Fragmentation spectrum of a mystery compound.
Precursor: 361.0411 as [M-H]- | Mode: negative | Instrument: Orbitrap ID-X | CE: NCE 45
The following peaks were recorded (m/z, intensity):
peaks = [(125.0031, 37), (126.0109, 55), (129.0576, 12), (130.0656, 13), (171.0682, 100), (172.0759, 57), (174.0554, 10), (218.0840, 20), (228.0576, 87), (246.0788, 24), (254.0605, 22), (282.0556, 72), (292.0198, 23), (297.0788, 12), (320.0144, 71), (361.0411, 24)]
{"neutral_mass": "362.0492", "fragments": "172.0759 C11H10NO-, 130.0656 C9H8N-, 126.0109 C6H5ClN-", "formula": "C17H15ClN2O3S", "smiles": "Cc1noc(C)c1-c1ccc(S(=O)(=O)Nc2ccc(Cl)cc2)cc1", "name": "N-(4-CHLOROPHENYL)-4-(3,5-DIMETHYL-1,2-OXAZOL-4-YL)BENZENE-1-SULFONAMIDE"}
